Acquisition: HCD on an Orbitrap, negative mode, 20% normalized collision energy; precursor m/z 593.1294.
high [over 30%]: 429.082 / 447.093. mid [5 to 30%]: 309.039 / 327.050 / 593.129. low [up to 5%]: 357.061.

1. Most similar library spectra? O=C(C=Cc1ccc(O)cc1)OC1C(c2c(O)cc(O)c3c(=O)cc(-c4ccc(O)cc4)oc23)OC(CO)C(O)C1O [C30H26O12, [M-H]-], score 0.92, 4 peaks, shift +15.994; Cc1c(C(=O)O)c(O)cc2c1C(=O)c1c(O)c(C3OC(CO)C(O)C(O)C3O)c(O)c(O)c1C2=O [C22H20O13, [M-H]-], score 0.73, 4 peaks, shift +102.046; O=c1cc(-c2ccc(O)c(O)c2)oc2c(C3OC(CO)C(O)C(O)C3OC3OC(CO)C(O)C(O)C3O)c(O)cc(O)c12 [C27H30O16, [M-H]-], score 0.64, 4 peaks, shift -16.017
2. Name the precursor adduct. [M-H]-
3. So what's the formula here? C30H26O13
4. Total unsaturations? 18
5. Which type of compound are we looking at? Phenylpropanoids and polyketides > Flavonoids
6. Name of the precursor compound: Orientin-2''-O-p-trans-coumarate
7. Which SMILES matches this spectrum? O=C(C=Cc1ccc(O)cc1)OC1C(c2c(O)cc(O)c3c(=O)cc(-c4ccc(O)c(O)c4)oc23)OC(CO)C(O)C1O
